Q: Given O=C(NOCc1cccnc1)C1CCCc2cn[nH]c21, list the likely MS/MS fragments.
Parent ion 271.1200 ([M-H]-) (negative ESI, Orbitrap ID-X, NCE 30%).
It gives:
S [> 30 %] at m/z 41.9981 [CNO-] 108.0450 [C6H6NO-] 119.0609 [C7H7N2-] 162.0666 [C8H8N3O-].
M [5–30 %] at m/z 164.0823 [C8H10N3O-] 179.0693 [C8H9N3O2-].
W [≤ 5 %] at m/z 134.0718 [C7H8N3-] 146.0718 [C8H8N3-] 271.1182 [C14H15N4O2-].
